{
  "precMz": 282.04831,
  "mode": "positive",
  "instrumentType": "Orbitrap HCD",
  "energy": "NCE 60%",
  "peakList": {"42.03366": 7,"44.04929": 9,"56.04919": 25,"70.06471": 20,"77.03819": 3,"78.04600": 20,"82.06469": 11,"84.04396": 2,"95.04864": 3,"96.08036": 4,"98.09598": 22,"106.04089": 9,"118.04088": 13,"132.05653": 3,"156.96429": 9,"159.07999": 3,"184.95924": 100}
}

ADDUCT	[M+H]+
FORMULA	C13H16BrNO
SMILES	Brc1ccc2c(c1)CCC1(CCNCC1)O2
